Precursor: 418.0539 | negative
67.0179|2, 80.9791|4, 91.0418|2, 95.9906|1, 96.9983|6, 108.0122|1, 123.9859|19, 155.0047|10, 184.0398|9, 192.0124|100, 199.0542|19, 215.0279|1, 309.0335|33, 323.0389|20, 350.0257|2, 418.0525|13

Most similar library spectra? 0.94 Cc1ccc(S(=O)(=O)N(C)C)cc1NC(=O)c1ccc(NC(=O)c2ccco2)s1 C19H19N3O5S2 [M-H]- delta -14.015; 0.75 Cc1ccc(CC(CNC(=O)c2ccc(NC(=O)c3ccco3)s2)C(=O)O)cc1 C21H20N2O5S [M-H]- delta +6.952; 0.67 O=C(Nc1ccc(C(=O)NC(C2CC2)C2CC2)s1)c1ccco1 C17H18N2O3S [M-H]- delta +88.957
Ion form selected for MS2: [M-H]-
Calculate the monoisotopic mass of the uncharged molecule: 419.0610
Deduce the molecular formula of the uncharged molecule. C18H17N3O5S2
Top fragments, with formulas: 309.0335 C16H9N2O3S-, 199.0542 C8H11N2O2S-, 192.0124 C9H6NO2S-, 155.0047 C6H5NO2S-, 123.9859 C5H2NOS-
Structure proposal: CN(C)S(=O)(=O)c1cccc(NC(=O)c2ccc(NC(=O)c3ccco3)s2)c1
Instrument: Bruker timsTOF Pro 2
CE: 40 eV
Collision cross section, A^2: 216.5
